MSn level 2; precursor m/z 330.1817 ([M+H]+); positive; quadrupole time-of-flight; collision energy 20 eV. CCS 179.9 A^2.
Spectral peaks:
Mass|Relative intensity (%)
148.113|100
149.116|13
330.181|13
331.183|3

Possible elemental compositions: C18H23N3O3 (+1.5 ppm), C13H24ClN7O (+4.1 ppm), C11H20FN9O2 (+6.1 ppm), C12H28ClN3O5 (+8.1 ppm), C13H21F2N7O (-9.5 ppm); 35 CHNOPSFCl formulas within 10 ppm. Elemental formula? C18H23N3O3. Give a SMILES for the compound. CN(C)C(Cc1ccccc1)C(=O)N1CC(c2cc(CO)on2)C1.
